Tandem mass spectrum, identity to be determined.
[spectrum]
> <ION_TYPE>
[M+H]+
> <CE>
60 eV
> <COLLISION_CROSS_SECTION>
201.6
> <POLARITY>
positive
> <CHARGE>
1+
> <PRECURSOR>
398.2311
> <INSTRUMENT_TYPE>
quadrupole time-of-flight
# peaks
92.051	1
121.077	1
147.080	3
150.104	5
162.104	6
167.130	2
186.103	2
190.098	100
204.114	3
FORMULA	C20H27N7O2
SMILES	Cc1cc(CNC(=O)CCc2c(C)c3c(C)nn(C)c3[nH]c2=O)nc(N(C)C)n1
